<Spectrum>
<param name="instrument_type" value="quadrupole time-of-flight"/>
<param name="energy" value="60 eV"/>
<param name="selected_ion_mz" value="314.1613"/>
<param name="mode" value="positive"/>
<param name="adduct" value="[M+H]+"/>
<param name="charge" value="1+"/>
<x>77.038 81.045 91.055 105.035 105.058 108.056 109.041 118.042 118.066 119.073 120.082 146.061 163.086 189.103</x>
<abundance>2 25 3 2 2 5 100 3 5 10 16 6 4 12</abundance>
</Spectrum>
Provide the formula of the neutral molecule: C16H19N5O2. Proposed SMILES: Cc1nc(C(=O)N2CCN(c3ccc(C(N)=O)cc3)CC2)c[nH]1.
